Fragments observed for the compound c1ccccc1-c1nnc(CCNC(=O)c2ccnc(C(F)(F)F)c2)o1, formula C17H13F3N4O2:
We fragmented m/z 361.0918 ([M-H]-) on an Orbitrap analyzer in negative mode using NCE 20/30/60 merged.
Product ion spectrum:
-----
41.9981	30
117.0452	5
146.0217	5
159.0559	12
189.0282	100
361.0922	5
-----
